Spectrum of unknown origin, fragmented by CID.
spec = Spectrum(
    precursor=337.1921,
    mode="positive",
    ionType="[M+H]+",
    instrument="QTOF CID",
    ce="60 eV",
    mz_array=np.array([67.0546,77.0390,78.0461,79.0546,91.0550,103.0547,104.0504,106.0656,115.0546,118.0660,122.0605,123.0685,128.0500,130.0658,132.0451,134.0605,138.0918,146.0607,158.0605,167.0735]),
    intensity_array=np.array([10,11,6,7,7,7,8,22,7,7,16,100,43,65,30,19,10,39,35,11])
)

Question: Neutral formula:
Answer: C21H24N2O2
Question: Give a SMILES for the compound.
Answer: COc1ccc(C)cc1NC1CCC2(CC1)C(=O)Nc1ccccc12
